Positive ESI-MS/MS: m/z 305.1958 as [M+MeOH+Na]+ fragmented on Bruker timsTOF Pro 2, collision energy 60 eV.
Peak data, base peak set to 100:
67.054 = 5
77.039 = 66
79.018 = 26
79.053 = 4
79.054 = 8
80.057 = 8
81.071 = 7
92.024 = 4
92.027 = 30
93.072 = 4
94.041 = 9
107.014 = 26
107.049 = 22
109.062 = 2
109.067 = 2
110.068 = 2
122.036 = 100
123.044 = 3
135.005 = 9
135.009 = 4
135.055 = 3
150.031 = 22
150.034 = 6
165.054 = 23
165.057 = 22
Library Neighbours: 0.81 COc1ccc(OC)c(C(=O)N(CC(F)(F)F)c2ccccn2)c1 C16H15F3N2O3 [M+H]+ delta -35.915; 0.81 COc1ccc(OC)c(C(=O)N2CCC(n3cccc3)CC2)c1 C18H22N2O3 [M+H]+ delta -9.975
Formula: C13H22N4O
Groups: amide; primary amine; pyrrolidine; pyrazole
Smiles: Cc1c(C(=O)N2CC(C)C(C)(CN)C2)cnn1C
Name: 1-[(3R,4S)-1-(1,5-dimethyl-1H-pyrazole-4-carbonyl)-3,4-dimethylpyrrolidin-3-yl]methanamine
